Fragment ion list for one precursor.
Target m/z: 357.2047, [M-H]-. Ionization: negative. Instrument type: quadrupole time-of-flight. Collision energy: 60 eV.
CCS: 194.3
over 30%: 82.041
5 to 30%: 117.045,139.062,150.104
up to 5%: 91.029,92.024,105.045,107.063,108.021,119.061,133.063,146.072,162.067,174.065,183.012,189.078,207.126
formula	C18H26N6O2
name	N-(1-cyclopentyl-1H-pyrazol-5-yl)-2-[(4R)-2-(1H-imidazol-2-yl)-4-methoxypyrrolidin-1-yl]acetamide
smiles	COC1CC(c2ncc[nH]2)N(CC(=O)Nc2ccnn2C2CCCC2)C1
